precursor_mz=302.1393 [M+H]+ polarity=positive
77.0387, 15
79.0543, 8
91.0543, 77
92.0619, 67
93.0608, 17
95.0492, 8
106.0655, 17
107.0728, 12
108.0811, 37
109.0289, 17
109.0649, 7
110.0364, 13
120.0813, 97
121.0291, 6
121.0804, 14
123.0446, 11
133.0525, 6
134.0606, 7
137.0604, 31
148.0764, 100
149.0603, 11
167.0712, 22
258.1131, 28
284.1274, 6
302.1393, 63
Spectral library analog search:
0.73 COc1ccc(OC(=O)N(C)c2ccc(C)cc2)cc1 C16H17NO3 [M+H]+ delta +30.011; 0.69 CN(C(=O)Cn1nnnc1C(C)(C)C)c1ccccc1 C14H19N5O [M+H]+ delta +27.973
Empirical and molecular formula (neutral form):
C17H19NO4
Assigned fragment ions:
258.1131 C15H16NO3+, 167.0712 C9H11O3+, 148.0764 C9H10NO+, 137.0604 C8H9O2+, 120.0813 C8H10N+, 108.0811 C7H10N+, 92.0619 C7H8+, 91.0543 C7H7+
Moieties:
amide, alcohol, benzene ring
What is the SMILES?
CN(C(=O)COc1ccccc1OCCO)c1ccccc1
MS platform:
Bruker timsTOF Pro 2
Collision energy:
20/40/60 eV combined
Collision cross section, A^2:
167.8
